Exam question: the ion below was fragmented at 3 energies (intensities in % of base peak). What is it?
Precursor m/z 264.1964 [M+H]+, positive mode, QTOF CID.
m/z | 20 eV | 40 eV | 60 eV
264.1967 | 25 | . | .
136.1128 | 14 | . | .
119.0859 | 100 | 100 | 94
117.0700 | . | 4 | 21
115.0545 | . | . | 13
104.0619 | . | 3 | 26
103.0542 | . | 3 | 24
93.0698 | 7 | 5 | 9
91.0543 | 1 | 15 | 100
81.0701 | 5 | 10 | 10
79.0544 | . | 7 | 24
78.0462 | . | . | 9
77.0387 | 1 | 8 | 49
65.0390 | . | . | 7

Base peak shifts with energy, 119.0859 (C9H11+) first, then 91.0543 (C7H7+) at the top of the ramp.
1. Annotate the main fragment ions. 136.1128 C9H14N+, 119.0859 C9H11+, 117.0700 C9H9+, 115.0545 C9H7+, 104.0619 C8H8+, 103.0542 C8H7+, 91.0543 C7H7+, 81.0701 C6H9+
2. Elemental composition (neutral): C16H25NO2
3. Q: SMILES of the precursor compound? Cc1cccc(CNC2(CCO)CCOCC2)c1C
